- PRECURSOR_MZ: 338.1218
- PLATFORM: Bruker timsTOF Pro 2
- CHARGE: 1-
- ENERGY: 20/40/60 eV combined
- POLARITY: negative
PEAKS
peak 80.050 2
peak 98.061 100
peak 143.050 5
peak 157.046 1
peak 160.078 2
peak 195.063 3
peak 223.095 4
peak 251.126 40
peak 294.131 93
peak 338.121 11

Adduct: [M-H]-
Neutral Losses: CO2 (carbon dioxide) to 294.131
Formula: C17H19F2NO4
Smiles: O=C(O)C1(C(=O)NC2CCCc3cc(OC(F)F)ccc32)CCC1
